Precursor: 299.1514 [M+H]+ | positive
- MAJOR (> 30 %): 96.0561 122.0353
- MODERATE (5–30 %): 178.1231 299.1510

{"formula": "C16H18N4O2", "fragments": "178.1231 C11H16NO+; 122.0353 C5H4N3O+; 96.0561 C4H6N3+", "smiles": "O=C(NCC1CCOC1c1ccccc1)Nc1ccnnc1", "instrument": "Bruker timsTOF Pro 2", "collision_energy": "20 eV"}
